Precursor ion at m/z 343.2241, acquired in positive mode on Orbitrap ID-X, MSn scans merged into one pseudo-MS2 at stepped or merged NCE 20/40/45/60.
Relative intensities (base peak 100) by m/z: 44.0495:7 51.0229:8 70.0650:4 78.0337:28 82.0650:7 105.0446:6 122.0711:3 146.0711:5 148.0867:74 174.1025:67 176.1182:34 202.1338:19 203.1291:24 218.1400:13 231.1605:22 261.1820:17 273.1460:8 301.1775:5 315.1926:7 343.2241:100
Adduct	[M+H]+
Formula	C18H26N6O
Fragments	261.1820 C13H21N6+, 231.1605 C13H19N4+, 203.1291 C11H15N4+, 202.1338 C12H16N3+, 176.1182 C10H14N3+, 174.1025 C10H12N3+, 148.0867 C8H10N3+, 78.0337 C5H4N+
Smiles	CC(C)c1noc(CN2CCN(c3cc(C4CCC4)ncn3)CC2)n1
